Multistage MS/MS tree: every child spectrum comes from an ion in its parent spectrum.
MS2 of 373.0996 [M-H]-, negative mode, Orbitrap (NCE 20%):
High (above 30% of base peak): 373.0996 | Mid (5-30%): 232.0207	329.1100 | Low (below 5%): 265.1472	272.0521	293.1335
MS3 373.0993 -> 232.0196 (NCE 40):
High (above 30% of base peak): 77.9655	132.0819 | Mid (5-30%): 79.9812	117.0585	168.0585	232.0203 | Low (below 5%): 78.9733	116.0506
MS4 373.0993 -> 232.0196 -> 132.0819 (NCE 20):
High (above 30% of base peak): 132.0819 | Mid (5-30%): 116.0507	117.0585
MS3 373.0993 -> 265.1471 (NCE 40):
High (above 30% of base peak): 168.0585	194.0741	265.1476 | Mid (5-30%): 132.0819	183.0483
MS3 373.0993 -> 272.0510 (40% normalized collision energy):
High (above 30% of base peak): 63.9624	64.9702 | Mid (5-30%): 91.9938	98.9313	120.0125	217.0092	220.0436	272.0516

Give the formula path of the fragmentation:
C16H22ClN2O4S- -(C7H11NO2)-> C9H11ClNO2S-
C16H22ClN2O4S- -(C4H7NO2)-> C12H15ClNO2S-
Predicted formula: C16H23ClN2O4S. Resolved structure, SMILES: CC(C)c1ccc(Cl)c(S(=O)(=O)NC2CCN(CC(=O)O)CC2)c1.
